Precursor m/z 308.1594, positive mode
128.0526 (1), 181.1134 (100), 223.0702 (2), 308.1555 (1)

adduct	[M+H]+
neutral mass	307.1518
candidate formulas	C9H22N7O3P (-0.2 ppm), C16H22FN3S (+0.9 ppm), C15H24ClF2NO (+2.2 ppm), C13H23F2N3OS (-2.8 ppm); 9 CHNOPSFCl formulas within 5 ppm
formula	C16H22FN3S
smiles	Fc1ccc(N2CCN(C(=S)NC3CCCC3)CC2)cc1
instrument	Orbitrap ID-X
collision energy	20% (normalized)
